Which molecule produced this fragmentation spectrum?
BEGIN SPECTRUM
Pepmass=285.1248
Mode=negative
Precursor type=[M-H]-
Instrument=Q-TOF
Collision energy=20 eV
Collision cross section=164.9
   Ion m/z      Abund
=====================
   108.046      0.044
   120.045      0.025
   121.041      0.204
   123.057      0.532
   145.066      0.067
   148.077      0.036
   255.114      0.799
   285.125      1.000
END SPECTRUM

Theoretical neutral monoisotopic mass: 286.1317
Formula, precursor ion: C16H17N2O3-
Fragment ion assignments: 255.114 C15H15N2O2-, 123.057 C6H7N2O-, 121.041 C6H5N2O-
Identify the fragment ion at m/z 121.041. C6H5N2O-
Which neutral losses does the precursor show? CH2O (formaldehyde) to 255.114
Provide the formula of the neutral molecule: C16H18N2O3
Rings/DBs: 9
Functional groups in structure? phenol; alcohol; secondary amine; benzene ring; pyridine
SMILES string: OCC1(NCc2ncccc2O)CCOc2ccccc21
